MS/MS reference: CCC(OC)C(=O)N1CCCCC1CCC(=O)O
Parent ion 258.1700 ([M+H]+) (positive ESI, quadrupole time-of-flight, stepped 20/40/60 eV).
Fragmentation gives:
140.1073(100)(C8H14NO+) 158.1178(44)(C8H16NO2+)
73.0650(27)(C4H9O+) 258.1705(16)(C13H24NO4+)
138.0914(7)(C8H12NO+) 81.0700(6)(C6H9+)
95.0858(5)(C7H11+) 123.0808(3)(C8H11O+)
79.0542(3)(C6H7+) 84.0446(3)(C4H6NO+)
122.0962(3)(C8H12N+) 166.0863(2)(C9H12NO2+)
Ion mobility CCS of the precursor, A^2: 153.5
